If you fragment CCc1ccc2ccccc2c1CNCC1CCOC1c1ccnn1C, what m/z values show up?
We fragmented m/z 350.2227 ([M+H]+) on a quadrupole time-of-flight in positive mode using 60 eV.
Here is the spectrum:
        mass      rel_int
      91.055            2
     115.055            6
     128.063           11
     129.070            8
     141.071           40
     152.063            7
     153.071           41
     154.079          100
     167.086            7
     169.102           13
Ion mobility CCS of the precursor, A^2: 187.9
